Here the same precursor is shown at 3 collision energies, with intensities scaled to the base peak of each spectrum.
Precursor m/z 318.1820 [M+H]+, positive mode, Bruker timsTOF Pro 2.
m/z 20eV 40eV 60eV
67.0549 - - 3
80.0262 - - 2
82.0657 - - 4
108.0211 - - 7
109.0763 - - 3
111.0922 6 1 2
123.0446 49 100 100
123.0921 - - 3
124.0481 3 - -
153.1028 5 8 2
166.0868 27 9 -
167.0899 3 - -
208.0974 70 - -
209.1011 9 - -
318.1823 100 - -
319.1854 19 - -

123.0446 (C7H7O2+) becomes the base peak at high energy, while 318.1823 (C17H24N3O3+) holds that role at low energy.
1. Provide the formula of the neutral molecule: C17H23N3O3
2. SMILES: CCc1ccc(C(=O)N2CCOCC2c2c(C)nn(C)c2C)o1
